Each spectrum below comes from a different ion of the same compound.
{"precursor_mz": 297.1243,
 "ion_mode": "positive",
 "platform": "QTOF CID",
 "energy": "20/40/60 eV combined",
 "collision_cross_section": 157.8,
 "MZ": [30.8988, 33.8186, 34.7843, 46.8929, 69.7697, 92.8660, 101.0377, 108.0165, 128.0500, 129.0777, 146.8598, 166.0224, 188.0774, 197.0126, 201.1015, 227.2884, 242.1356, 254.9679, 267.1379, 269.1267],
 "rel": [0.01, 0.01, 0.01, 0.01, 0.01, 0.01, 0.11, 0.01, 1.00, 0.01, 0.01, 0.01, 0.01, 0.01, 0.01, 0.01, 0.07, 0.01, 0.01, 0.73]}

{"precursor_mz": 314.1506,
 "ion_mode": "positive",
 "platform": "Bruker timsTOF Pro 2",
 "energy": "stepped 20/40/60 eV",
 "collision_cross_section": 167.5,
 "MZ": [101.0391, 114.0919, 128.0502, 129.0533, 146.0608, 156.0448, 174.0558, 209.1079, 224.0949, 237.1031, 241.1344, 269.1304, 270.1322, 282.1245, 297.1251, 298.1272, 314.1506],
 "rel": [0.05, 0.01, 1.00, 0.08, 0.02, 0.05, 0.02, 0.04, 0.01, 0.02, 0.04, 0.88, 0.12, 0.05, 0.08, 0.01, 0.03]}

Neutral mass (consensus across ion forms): 313.1436 from 297.1243 as [M+H-NH3]+, 313.1433 from 314.1506 as [M+H]+
Formula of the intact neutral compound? C17H19N3O3. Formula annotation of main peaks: from the [M+H]+ precursor, 297.1251 C17H17N2O3+; 282.1245 C16H16N3O2+; 269.1304 C16H17N2O2+; 156.0448 C10H6NO+; 128.0502 C9H6N+. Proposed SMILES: COCC1(C(N)=O)CCCN1C(=O)c1nccc2ccccc12.
